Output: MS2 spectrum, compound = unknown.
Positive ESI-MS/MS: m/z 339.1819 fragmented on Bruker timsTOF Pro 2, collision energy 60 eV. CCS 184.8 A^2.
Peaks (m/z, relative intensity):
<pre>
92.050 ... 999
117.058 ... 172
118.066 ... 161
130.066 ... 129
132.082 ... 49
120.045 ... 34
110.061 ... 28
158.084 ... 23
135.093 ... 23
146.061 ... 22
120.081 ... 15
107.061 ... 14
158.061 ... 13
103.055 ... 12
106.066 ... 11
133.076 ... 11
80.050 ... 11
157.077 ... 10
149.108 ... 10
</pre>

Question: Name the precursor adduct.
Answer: [M+H]+
Question: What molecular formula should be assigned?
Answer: C19H22N4O2
Question: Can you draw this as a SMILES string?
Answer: CCN1C(=O)CC(CNC(=O)c2cccc(C)n2)C1c1cccnc1
